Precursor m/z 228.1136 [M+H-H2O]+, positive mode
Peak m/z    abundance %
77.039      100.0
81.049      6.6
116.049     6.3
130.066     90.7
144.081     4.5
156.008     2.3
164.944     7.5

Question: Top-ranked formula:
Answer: C13H15N3O2
Question: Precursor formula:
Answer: C13H14N3O+
Question: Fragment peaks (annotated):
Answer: 130.066 C9H8N+; 116.049 C8H6N+; 77.039 C6H5+
Question: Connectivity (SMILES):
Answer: Cc1noc(CCCC(=O)Nc2ccccc2)n1
Question: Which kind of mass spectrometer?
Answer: Bruker timsTOF Pro 2
Question: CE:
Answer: 40 eV
Question: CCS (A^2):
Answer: 148.5
